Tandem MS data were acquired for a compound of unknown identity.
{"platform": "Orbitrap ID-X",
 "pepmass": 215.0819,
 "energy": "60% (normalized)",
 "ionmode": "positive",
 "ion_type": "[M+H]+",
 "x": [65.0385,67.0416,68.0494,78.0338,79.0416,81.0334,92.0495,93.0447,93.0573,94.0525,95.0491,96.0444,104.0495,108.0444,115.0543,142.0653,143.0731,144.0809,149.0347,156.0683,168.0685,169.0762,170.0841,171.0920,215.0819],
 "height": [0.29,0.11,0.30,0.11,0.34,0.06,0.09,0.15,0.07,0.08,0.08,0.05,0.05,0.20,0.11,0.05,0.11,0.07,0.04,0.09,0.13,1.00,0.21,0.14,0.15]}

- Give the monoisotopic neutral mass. 214.0742
- Major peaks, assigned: 170.0841 C11H10N2+, 169.0762 C11H9N2+, 108.0444 C6H6NO+, 93.0447 C5H5N2+, 79.0416 C5H5N+
- Give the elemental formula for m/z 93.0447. C5H5N2+
- Which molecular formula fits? C12H10N2O2
- Report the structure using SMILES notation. O=C(O)c1ccc(Nc2cccnc2)cc1
